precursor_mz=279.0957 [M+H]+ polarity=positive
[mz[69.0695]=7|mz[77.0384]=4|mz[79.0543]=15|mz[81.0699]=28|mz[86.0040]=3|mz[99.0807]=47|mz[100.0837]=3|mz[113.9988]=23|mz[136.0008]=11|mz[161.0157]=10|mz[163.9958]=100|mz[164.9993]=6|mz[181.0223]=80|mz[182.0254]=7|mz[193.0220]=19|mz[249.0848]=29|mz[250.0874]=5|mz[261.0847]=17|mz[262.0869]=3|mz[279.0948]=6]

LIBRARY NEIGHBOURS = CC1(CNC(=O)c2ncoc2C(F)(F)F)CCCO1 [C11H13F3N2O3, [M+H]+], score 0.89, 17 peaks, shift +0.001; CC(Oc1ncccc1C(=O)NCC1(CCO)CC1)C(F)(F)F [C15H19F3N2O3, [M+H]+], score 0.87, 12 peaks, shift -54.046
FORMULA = C11H13F3N2O3
FRAGMENTS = 249.0848 C10H12F3N2O2+, 181.0223 C5H4F3N2O2+, 163.9958 C5HF3NO2+, 99.0807 C6H11O+, 81.0699 C6H9+
SMILES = O=C(NCC1(CCO)CC1)c1ncoc1C(F)(F)F
INSTRUMENT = Bruker timsTOF Pro 2
COLLISION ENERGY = stepped 20/40/60 eV
CCS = 150.3
